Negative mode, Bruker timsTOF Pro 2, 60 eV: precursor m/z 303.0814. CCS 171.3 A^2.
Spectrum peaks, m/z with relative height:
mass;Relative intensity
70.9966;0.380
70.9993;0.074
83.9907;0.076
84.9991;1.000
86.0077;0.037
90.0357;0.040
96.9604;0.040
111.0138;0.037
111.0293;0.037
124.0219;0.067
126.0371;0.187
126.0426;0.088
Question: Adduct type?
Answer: [M-H]-
Question: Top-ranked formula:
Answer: C15H16N2O3S
Question: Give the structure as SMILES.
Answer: CCc1nc(CC(=O)Nc2ccc(C)c(C(=O)O)c2)cs1
